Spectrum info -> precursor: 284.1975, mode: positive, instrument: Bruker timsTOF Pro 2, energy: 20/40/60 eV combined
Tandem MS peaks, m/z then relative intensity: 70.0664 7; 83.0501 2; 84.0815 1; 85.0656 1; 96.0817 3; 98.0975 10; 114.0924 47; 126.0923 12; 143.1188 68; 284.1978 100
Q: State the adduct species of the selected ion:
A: [M+H]+
Q: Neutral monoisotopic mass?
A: 283.1896
Q: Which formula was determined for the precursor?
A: C14H26N3O3+
Q: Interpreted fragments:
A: 143.1188 C7H15N2O+; 126.0923 C7H12NO+; 114.0924 C6H12NO+; 98.0975 C6H12N+; 70.0664 C4H8N+
Q: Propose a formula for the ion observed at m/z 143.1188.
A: C7H15N2O+
Q: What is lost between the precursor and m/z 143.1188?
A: C7H11NO2
Q: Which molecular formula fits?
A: C14H25N3O3
Q: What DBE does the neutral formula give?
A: 4
Q: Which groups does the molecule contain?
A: amide; secondary amine; piperidine
Q: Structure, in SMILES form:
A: CC1CCC(C(N)=O)CN1C(=O)CNCC1CCCO1
Q: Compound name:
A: 6-methyl-1-(2-{[(oxolan-2-yl)methyl]amino}acetyl)piperidine-3-carboxamide
